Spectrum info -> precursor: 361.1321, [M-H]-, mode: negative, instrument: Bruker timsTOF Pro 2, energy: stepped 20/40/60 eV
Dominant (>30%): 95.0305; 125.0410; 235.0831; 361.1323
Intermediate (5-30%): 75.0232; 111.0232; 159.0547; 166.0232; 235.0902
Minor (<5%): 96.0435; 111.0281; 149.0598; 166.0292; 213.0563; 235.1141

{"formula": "C17H19FN4O4", "smiles": "C1COCCN1C(=O)Cn1ccc(NC(=O)c2c(F)cccc2OC)n1"}
